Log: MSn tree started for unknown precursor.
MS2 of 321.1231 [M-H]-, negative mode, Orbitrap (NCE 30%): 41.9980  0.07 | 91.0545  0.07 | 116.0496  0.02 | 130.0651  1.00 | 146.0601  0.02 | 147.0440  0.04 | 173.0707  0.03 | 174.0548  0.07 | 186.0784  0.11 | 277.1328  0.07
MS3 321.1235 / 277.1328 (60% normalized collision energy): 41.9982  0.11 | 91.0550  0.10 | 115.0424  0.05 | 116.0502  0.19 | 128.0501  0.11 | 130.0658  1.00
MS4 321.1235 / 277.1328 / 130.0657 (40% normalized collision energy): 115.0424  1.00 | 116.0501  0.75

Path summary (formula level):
C19H17N2O3-, minus CO2 gives C18H17N2O-, minus C9H9NO gives C9H8N-
Q: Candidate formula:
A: C19H18N2O3
Q: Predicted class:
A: Organic acids and derivatives / Carboxylic acids and derivatives
Q: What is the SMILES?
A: Cn1c(C(=O)NC(Cc2ccccc2)C(=O)O)cc2ccccc21
Q: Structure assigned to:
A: EiM08-36801
